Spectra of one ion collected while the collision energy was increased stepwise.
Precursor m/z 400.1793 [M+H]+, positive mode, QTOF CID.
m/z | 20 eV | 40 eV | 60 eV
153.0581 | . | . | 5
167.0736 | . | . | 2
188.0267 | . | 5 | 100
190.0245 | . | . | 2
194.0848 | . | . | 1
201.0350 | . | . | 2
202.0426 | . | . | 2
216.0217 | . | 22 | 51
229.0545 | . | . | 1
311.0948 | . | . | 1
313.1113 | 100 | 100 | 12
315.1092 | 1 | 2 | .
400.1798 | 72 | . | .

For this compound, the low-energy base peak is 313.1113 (C18H18ClN2O+) and the high-energy base peak is 188.0267 (C11H7ClN+).
FRAGMENTS	313.1113 C18H18ClN2O+; 216.0217 C12H7ClNO+; 188.0267 C11H7ClN+
FORMULA	C22H26ClN3O2
NAME	4-({1-[2-chloro-5-(pyridin-2-yl)benzoyl]piperidin-2-yl}methyl)morpholine
SMILES	O=C(c1cc(-c2ccccn2)ccc1Cl)N1CCCCC1CN1CCOCC1
